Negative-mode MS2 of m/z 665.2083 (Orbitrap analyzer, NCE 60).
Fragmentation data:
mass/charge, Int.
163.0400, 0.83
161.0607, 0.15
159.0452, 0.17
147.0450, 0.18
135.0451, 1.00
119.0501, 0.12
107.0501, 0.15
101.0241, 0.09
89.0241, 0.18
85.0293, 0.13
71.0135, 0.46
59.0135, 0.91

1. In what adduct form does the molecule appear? [M+HCOO]-
2. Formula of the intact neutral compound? C30H36O14
3. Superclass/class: Lipids and lipid-like molecules > Prenol lipids > Terpene glycosides
4. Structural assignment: CC1=CC(=O)C2(OC3OC(C)C(O)C(OC(=O)C=Cc4ccccc4)C3O)C=COC(OC3OC(CO)C(O)C(O)C3O)C12
